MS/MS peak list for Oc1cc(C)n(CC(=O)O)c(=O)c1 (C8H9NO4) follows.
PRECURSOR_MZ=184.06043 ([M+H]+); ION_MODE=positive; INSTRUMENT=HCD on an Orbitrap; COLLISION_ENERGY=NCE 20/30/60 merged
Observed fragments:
W 0-5%: 68.99689 / 82.06499 / 85.02829. M 5-30%: 42.03370 / 67.01752 / 96.04418 / 110.05994. S 30-100%: 55.01763 / 84.04419 / 138.05487 / 166.04972 / 184.06033.
